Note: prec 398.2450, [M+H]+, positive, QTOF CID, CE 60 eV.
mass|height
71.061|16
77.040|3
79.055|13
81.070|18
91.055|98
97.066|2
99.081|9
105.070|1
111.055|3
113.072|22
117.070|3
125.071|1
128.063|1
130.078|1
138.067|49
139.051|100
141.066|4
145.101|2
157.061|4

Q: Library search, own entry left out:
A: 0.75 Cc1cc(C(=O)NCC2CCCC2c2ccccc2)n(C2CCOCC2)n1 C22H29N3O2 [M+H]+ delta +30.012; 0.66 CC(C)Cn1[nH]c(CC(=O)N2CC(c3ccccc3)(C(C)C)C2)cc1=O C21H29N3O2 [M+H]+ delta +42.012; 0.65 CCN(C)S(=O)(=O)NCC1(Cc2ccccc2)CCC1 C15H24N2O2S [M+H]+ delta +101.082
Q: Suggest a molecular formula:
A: C23H31N3O3
Q: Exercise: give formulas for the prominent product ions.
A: 139.051 C6H7N2O2+; 138.067 C6H8N3O+; 91.055 C7H7+
Q: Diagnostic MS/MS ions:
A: 91.055 = benzyl/tropylium; 77.040 = phenyl
Q: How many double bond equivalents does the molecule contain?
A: 10
Q: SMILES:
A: Cc1nn(C)c(OCC2CCCCO2)c1C(=O)NCC1CC(c2ccccc2)C1
Q: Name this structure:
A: 1,3-dimethyl-5-[(oxan-2-yl)methoxy]-N-[(3-phenylcyclobutyl)methyl]-1H-pyrazole-4-carboxamide
